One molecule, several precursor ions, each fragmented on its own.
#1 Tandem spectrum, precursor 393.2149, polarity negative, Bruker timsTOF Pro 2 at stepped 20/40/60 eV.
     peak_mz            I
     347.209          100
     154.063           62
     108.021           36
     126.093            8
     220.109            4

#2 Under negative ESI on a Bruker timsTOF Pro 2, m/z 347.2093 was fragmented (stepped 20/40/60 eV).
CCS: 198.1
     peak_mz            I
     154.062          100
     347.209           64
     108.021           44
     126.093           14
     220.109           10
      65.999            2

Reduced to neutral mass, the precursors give 348.2167 from 393.2149 as [M+HCOO]-; 348.2166 from 347.2093 as [M-H]-.
Formula: C18H28N4O3
Fragments: from the [M+HCOO]- precursor, 347.209 C18H27N4O3-, 220.109 C11H14N3O2-, 154.063 C6H8N3O2-, 126.093 C7H12NO-, 108.021 C4H2N3O-
Smiles: CCOC(=O)c1c[nH]n(C2CCN(C(=O)C3CCCCC3)CC2)c1=N
